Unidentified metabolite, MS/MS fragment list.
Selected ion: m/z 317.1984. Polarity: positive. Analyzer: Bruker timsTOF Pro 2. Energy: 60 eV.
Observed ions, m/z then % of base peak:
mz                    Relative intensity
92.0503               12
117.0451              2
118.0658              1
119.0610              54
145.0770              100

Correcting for [M+H]+, the parent compound comes out at 317.1984 - 1.0073 = 316.1911 Da.
My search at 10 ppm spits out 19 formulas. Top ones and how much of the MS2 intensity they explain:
C14H25FN4O3 +0.2 ppm, 99%
C17H24N4O2 +3.8 ppm, 100%
C12H25ClN8 +6.5 ppm, 66%
C10H21FN10O +8.7 ppm, 99%
C22H24N2 -8.9 ppm, 100%
C17H24N4O2 and C22H24N2 tie on the fragments. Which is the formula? C17H24N4O2 (+3.8 ppm, RDBE 8).
Annotated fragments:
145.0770 C9H9N2+, loss of C8H16N2O2
119.0610 C7H7N2+, loss of C10H18N2O2
92.0503 C6H6N+, loss of C11H19N3O2
The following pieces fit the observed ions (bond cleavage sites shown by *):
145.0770 *Cc1cn2cc(C)ccc2n1
119.0610 *c1ccc2nc(*)cn2c1
The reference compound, O1C(C)CN(C(=O)NCc2cn3cc(C)ccc3n2)CC1(C)C, has the formula C17H24N4O2.
